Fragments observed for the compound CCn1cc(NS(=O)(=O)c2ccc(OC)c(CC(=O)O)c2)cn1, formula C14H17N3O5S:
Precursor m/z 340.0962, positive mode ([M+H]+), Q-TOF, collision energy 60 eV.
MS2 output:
69.045|22 = C3H5N2+
77.039|17 = C6H5+
79.055|9 = C6H7+
83.061|7 = C4H7N2+
91.055|16 = C7H7+
94.042|8 = C4H4N3+
96.056|100 = C4H6N3+
105.034|6 = C7H5O+
107.050|6 = C7H7O+
109.065|9 = C7H9O+
110.072|30 = C5H8N3+
137.060|7 = C8H9O2+
Collision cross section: 172.1
